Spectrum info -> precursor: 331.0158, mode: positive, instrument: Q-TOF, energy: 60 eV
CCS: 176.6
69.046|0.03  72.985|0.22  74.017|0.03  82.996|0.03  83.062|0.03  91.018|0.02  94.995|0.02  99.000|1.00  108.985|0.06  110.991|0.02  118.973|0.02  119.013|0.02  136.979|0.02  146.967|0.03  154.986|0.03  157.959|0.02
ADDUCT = [M+H]+
FORMULA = C12H11ClN2O5S
SMILES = CCc1oncc1NS(=O)(=O)c1ccc(C(=O)O)c(Cl)c1
